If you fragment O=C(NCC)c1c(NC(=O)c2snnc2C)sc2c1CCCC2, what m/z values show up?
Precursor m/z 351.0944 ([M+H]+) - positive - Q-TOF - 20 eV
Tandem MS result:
| mz | abundance | annotation |
| :--- | :--- | :--- |
| 251.085 | 100 | C12H15N2O2S+ |
| 250.036 | 88 |  |
| 306.038 | 84 | C13H12N3O2S2+ |
| 278.031 | 43 |  |
| 252.052 | 18 |  |
| 206.028 | 8 | C10H8NO2S+ |
| 236.021 | 5 |  |
| 218.064 | 5 |  |
| 281.078 | 4 |  |
| 190.069 | 4 | C11H12NS+ |
| 217.056 | 3 |  |
| 222.041 | 2 |  |
| 245.051 | 2 |  |
Collision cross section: 184.6
